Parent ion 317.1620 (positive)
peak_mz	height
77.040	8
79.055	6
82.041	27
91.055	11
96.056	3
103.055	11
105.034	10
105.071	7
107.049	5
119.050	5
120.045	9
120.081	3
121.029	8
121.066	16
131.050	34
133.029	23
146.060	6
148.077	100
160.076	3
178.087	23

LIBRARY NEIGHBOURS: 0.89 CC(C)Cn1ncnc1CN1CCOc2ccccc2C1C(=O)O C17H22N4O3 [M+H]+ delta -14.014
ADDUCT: [M+H]+
NEUTRAL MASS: 316.1535
FORMULA: C16H20N4O3
SMILES: CC(C)n1ncnc1CN1CCOc2ccccc2C1C(=O)O
INSTRUMENT: Bruker timsTOF Pro 2
COLLISION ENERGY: 60 eV
CCS: 172.1
